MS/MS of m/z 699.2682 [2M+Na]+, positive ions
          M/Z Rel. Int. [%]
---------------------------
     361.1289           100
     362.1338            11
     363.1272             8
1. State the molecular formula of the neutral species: C17H23ClN2O3
2. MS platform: Bruker timsTOF Pro 2
3. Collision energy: 60 eV
4. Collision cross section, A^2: 254.5
